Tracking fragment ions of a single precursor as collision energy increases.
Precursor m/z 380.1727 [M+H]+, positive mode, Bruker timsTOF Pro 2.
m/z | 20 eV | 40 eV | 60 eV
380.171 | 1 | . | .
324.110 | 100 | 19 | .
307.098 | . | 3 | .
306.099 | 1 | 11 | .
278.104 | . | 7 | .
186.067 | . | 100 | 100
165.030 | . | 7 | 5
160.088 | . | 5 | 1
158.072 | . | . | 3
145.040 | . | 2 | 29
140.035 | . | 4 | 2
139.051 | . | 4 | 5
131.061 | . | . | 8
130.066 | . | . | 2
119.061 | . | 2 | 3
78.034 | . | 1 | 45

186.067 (C10H8N3O+) becomes the base peak at high energy, while 324.110 (C16H14N5O3+) holds that role at low energy.
1. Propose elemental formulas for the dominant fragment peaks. 324.110 C16H14N5O3+, 306.099 C16H12N5O2+, 186.067 C10H8N3O+, 78.034 C5H4N+
2. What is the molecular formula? C20H21N5O3
3. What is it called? tert-butyl 5-[5-methyl-1-(pyridin-2-yl)-1H-pyrazole-4-amido]pyridine-3-carboxylate
4. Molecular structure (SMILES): Cc1c(C(=O)Nc2cncc(C(=O)OC(C)(C)C)c2)cnn1-c1ccccn1
